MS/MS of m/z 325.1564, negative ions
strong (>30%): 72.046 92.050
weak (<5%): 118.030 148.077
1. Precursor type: [M-H]-
2. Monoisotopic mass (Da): 326.1630
3. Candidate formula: C19H22N2O3
4. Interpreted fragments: 148.077 C9H10NO-, 118.030 C7H4NO-, 92.050 C6H6N-, 72.046 C3H6NO-
5. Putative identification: N-[3-(ethoxymethyl)phenyl]-3-propanamidobenzamide
6. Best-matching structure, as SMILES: C(C)C(=O)Nc1cccc(C(=O)Nc2cccc(COCC)c2)c1
7. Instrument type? Bruker timsTOF Pro 2
8. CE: 60 eV
9. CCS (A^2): 191.5
